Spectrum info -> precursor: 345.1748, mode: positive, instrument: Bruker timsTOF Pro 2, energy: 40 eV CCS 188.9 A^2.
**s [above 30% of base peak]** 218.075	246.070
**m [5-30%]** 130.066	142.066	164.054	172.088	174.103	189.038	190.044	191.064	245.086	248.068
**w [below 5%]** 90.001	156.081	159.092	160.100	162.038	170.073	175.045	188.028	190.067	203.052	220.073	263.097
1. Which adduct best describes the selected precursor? [M+H]+
2. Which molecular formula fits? C18H24N4OS
3. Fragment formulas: 246.070 C12H12N3OS+; 245.086 C12H13N4S+; 218.075 C11H12N3S+; 190.044 C9H8N3S+; 172.088 C10H10N3+
4. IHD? 9
5. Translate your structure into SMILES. CCc1ccccc1-n1cnnc1SCC(=O)NC1CCCCC1
